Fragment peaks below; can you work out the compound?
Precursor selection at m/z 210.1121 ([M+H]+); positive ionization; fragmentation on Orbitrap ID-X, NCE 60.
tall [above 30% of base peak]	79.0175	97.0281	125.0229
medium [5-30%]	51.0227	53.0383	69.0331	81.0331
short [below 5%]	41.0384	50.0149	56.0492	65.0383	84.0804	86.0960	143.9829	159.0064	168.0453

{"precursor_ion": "C11H16NO3+", "neutral_losses": "C5H11N (piperidine) to 125.0229", "diagnostic_ions": "84.0804 = tetrahydropyridinium (piperidine type)", "formula": "C11H15NO3", "rdbe": "5", "groups": "carboxylic acid; tertiary amine; piperidine; furan", "smiles": "O=C(O)c1ccc(CN2CCCCC2)o1"}
